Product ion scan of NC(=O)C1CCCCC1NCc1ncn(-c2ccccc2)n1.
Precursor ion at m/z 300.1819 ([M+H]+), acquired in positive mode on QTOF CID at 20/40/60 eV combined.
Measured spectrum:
77.039 14
79.055 8
81.070 19
103.055 66
109.065 34
131.061 9
158.072 53
175.098 22
265.146 6
282.172 7
283.156 65
300.182 100
Collision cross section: 176.2
